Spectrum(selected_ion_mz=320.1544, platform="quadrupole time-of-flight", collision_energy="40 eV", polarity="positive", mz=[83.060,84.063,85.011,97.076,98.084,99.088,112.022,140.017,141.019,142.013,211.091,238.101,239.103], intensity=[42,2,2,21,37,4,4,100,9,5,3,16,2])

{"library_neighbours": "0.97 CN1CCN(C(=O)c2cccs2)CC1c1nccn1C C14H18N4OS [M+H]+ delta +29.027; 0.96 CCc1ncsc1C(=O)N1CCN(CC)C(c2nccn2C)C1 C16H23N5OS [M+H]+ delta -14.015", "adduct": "[M+H]+", "candidate_formulas": "C7H23ClFN9S (+0.5 ppm), C15H21N5OS (+1.4 ppm), C7H17F4N9O (-6.6 ppm); 32 CHNOPSFCl formulas within 10 ppm", "formula": "C15H21N5OS", "groups": "amide; tertiary amine; piperazine; imidazole; thiazole", "smiles": "CCc1ncsc1C(=O)N1CCN(C)C(c2nccn2C)C1"}
